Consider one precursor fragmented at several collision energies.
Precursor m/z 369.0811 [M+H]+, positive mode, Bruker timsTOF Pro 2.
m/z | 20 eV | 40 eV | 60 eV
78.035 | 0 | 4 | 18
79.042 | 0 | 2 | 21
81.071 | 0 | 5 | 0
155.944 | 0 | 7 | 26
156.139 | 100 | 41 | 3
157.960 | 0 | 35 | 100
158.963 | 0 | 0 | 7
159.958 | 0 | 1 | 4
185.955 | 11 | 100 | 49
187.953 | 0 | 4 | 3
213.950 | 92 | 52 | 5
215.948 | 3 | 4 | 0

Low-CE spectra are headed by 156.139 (C9H18NO+); high-CE spectra are headed by 157.960 (C5H5BrN+).
Molecular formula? C16H21BrN2O3
Candidate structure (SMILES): CCOC1CC2(CCN(C(=O)Cn3cc(Br)ccc3=O)C2)C1
